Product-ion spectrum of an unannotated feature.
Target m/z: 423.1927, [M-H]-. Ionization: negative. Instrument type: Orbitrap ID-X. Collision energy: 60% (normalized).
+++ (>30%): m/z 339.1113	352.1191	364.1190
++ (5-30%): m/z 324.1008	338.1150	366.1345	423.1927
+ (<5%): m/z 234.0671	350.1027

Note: [M-H]- assumed; M = 423.1927 + 1.0073 = 424.2000 Da.
63 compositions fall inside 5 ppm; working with C25H24N6O (-2.8 ppm; RDBE 17).
Identify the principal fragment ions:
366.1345 C22H16N5O-, loss of C3H7N
364.1190 C22H14N5O-, loss of C3H9N
352.1191 C21H14N5O-, loss of C4H9N
339.1113 C20H13N5O-, loss of C5H10N
338.1150 C21H14N4O-, loss of C4H9N2
324.1008 C20H12N4O-, loss of C5H11N2
Which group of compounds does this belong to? Phenylbenzimidazoles
Hit: Pibenzimol, C25H24N6O, CN1CCN(c2ccc3nc(-c4ccc5nc(-c6ccc(O)cc6)[nH]c5c4)[nH]c3c2)CC1
